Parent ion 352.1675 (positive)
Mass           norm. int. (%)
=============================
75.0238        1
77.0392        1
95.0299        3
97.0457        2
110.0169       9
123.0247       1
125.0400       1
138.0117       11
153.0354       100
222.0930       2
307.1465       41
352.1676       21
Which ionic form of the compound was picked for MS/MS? [M+H]+. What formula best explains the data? C17H22FN3O4. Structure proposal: COc1cccc(F)c1C(=O)N1CCN(C2(C(N)=O)CCOC2)CC1. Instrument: Bruker timsTOF Pro 2. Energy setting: 20/40/60 eV combined. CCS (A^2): 182.2.
